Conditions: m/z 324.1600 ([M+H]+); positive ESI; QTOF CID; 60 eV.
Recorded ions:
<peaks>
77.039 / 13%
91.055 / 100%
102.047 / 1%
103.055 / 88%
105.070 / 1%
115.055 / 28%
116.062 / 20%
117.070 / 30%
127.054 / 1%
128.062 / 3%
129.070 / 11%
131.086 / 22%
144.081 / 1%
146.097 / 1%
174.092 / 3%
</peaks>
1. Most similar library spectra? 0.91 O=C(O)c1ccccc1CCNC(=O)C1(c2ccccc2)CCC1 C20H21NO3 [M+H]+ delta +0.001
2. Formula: C20H21NO3
3. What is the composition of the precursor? C20H22NO3+
4. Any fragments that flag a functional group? 91.055 = benzyl/tropylium, 77.039 = phenyl
5. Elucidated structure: O=C(N1CCOc2ccc(O)cc2C1)C1(c2ccccc2)CCC1
